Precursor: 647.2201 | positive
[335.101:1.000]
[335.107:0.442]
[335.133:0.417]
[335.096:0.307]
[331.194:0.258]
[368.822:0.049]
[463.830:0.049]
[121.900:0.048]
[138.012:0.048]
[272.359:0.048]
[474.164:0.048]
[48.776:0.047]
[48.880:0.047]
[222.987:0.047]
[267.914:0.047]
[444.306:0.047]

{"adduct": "[2M+Na]+", "neutral_mass": "312.1144", "formula": "C14H20N2O4S", "instrument": "Bruker timsTOF Pro 2", "collision_energy": "20/40/60 eV combined", "ccs": "249.4"}
